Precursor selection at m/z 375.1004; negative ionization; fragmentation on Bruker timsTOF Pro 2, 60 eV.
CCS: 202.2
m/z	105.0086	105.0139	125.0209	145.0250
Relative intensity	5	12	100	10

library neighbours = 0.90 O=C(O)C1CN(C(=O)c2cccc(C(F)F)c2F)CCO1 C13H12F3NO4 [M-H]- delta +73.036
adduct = [M-H]-
formula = C16H19F3N2O3S
rdbe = 7
groups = amide; sulfonamide; benzene ring; aryl fluoride
smiles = O=C(c1cccc(C(F)F)c1F)N1CC(S(=O)(=O)NC2CCCC2)C1
